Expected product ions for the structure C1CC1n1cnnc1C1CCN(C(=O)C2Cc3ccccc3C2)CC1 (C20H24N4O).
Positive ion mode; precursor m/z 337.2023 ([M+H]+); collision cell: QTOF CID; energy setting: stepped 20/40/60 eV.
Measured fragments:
strong (>30%): 117.071 193.146 337.203
medium (5-30%): 82.066 91.055 115.055 151.099 319.193
weak (<5%): 96.056 110.072 136.088 176.119 191.130
